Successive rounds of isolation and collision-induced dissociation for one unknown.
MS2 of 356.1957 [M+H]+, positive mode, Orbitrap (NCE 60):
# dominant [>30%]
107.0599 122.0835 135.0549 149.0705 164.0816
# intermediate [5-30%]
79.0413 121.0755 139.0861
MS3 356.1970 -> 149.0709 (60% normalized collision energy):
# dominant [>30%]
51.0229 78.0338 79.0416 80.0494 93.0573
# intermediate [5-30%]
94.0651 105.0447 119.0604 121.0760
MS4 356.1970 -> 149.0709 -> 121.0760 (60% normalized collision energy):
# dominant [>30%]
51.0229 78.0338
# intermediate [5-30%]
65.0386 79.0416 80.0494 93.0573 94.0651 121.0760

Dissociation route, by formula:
C20H26N3O3+ -(C12H17NO2)-> C8H9N2O+ -(CO)-> C7H9N2+
Molecular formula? C20H25N3O3. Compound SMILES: COCC1(CNC(=O)c2cnccc2N(C)C)OCCc2ccccc21.
